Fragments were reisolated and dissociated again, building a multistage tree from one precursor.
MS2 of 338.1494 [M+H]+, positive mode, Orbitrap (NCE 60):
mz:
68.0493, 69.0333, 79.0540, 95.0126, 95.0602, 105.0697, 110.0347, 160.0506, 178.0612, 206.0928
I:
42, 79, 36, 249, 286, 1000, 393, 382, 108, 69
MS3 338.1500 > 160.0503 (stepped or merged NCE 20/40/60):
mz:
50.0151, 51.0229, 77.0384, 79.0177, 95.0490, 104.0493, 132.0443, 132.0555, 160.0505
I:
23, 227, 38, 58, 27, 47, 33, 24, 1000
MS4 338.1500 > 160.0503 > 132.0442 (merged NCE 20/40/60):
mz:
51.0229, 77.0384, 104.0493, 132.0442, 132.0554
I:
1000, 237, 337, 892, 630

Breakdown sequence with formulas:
C19H20N3O3+ -(C11H14O2)-> C8H6N3O+ -(N2)-> C8H6NO+
What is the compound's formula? C19H19N3O3
Resolved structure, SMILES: Cc1ccccc1CC(=O)N1CCC(c2noc(-c3ccco3)n2)C1
